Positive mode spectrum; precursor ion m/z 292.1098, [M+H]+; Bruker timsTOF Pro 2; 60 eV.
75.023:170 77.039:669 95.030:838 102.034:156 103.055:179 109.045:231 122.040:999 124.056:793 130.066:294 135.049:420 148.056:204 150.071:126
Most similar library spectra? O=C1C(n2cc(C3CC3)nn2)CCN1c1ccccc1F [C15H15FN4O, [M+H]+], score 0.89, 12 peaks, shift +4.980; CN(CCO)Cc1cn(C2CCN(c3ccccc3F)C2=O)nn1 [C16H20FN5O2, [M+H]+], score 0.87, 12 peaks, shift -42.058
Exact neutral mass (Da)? 291.1019
Which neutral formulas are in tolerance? C14H14FN3O3 (+2.1 ppm), C10H13N9S (+3.6 ppm), C14H17N3O2S (-5.6 ppm), C22H13N (-7.8 ppm), C14H17ClF3N (+8.1 ppm); 36 CHNOPSFCl formulas within 10 ppm
Determine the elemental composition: C14H14FN3O3
Which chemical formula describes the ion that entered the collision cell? C14H15FN3O3+
Formula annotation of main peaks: 135.049 C8H6FN+; 124.056 C7H7FN+; 122.040 C7H5FN+; 95.030 C6H4F+; 77.039 C6H5+
Candidate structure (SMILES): COCc1noc(C2CC(=O)N(c3ccccc3F)C2)n1
